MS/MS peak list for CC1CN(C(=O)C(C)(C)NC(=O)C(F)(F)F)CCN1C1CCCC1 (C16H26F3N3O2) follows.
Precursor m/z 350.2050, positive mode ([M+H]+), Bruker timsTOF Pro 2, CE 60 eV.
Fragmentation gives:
68.9953:12[CF3+] 69.0705:3[C5H9+] 82.0662:3[C5H8N+] 84.0451:7[C4H6NO+] 84.0814:22[C5H10N+] 94.0103:7[C2H2F2NO+] 96.0065:5[C2HF3N+] 98.0845:2[C5H10N2+] 99.0924:7[C5H11N2+] 101.1079:32[C5H13N2+] 106.0466:5[C4H6F2N+] 112.0765:19[C6H10NO+] 112.1123:3[C7H14N+] 114.0166:48[C2H3F3NO+] 141.1391:2[C8H17N2+] 154.0479:100[C5H7F3NO+]
